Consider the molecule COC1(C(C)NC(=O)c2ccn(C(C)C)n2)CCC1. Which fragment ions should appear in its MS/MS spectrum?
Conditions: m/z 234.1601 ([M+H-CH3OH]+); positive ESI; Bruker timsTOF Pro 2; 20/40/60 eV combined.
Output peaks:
94.0402 <2>
95.0246 <83>
136.0875 <5>
137.0717 <100>
154.0979 <12>
234.1599 <26>
Collision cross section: 155.9
